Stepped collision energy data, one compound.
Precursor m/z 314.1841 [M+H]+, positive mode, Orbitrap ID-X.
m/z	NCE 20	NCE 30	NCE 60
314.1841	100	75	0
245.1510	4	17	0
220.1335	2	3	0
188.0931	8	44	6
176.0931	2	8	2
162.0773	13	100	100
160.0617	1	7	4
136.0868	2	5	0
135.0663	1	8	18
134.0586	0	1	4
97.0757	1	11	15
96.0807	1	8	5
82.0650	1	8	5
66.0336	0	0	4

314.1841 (C14H20N9+) is most intense at low collision energy but is overtaken by 162.0773 (C7H8N5+) at high collision energy.
Major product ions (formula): 245.1510 C12H17N6+, 188.0931 C9H10N5+, 162.0773 C7H8N5+, 135.0663 C6H7N4+, 97.0757 C5H9N2+
Best-fit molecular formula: C14H19N9
What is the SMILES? Cc1nnc2ccc(N3CC(N(C)CCn4ccnn4)C3)nn12
